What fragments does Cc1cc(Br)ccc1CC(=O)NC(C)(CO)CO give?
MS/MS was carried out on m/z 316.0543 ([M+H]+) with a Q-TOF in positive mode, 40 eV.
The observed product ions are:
strong (>30%): 182.981 [C8H8Br+]
medium (5-30%): 106.087 [C4H12NO2+] 104.063 [C8H8+] 103.055 [C8H7+] 88.076 [C4H10NO+] 71.049 [C4H7O+]
weak (<5%): 70.065 [C4H8N+]
Collision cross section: 163.5
